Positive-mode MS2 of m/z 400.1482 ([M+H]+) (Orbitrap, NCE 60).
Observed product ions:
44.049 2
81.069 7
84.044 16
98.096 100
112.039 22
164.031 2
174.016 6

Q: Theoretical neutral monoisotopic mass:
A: 399.1406
Q: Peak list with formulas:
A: 174.016 C7H3F3NO+; 112.039 C5H6NO2+; 98.096 C6H12N+; 84.044 C4H6NO+; 81.069 C6H9+
Q: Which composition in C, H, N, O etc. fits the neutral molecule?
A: C18H20F3N3O4
Q: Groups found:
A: amide, imide, pyridine, piperidine, trifluoromethyl
Q: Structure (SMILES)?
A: O=C(CN1C(=O)CCC1=O)N1CCC(COc2cccc(C(F)(F)F)n2)CC1
